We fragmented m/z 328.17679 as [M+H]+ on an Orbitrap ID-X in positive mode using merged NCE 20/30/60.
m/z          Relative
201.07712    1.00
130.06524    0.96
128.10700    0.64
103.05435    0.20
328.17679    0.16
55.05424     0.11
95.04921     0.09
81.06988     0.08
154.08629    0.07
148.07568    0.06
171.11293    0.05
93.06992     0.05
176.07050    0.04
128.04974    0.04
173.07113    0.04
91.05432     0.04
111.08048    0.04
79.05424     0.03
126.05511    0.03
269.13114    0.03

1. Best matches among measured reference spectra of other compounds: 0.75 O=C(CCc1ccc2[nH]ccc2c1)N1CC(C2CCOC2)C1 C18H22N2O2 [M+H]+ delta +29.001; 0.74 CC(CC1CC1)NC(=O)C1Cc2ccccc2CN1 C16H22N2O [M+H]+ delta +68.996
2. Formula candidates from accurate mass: C17H21N5O2 (0.0 ppm), C17H29NOS2 (+1.4 ppm), C12H24F3N5S (-2.9 ppm), C16H25NO6 (+4.1 ppm), C14H27F2NO3S (+4.7 ppm); 14 CHNOPSFCl formulas within 5 ppm
3. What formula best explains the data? C17H21N5O2
4. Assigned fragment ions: 201.07712 C10H9N4O+, 171.11293 C8H15N2O2+, 154.08629 C8H12NO2+, 148.07568 C9H10NO+, 128.10700 C7H14NO+, 95.04921 C6H7O+, 81.06988 C6H9+, 55.05424 C4H7+
5. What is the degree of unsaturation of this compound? 10
6. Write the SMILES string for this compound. O=C(NCc1cn(-c2ccccc2)nn1)N1CCC2(CCOC2)C1
